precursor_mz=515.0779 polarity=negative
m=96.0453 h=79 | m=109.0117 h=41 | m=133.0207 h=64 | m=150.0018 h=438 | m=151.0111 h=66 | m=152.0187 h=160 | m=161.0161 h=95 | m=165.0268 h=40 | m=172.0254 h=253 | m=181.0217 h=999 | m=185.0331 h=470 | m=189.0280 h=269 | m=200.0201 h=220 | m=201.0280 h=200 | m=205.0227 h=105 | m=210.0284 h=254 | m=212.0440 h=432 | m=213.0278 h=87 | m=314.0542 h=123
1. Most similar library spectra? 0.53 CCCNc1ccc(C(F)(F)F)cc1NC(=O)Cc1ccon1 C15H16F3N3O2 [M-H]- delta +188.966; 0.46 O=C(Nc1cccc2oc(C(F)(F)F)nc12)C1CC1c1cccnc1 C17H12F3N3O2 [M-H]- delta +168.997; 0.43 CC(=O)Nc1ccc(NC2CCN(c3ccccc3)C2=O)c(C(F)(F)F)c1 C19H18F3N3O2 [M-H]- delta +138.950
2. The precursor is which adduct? [M+Cl]-
3. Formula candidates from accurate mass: C13H27Cl2F4N4O4P (+0.4 ppm), C12H21F4N8O4PS (+1.0 ppm), C15H27ClF2N4O5S2 (+1.2 ppm), C21H19F3N4O4S (+1.2 ppm), C18H25F5O5S2 (+4.5 ppm); 228 CHNOPSFCl formulas within 5 ppm
4. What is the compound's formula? C21H19F3N4O4S
5. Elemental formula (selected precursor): C21H19ClF3N4O4S-
6. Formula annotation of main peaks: 185.0331 C8H4F3N2-, 181.0217 C8H3F2N2O-, 150.0018 C7H4NOS-
7. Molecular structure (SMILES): c1cccc(C(=O)NCCNc2ccc(C(F)(F)F)cc2[N+](=O)[O-])c1SCc1cc(C)no1
8. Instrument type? Orbitrap ID-X
9. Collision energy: 60% (normalized)
